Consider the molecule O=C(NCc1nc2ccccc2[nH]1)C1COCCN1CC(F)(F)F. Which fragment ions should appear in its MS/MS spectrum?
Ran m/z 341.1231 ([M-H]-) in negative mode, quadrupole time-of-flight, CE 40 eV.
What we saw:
(254.093 8) [C14H12N3O2-]
(251.094 10)
(236.072 19)
(226.099 9) [C13H12N3O-]
(224.083 24) [C13H10N3O-]
(210.068 7) [C12H8N3O-]
(171.058 100) [C7H8FN2O2-]
(151.051 9)
(146.072 12) [C8H8N3-]
(141.047 53)
(126.024 42)
(121.040 13) [C6H5N2O-]
CCS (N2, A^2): 177.9
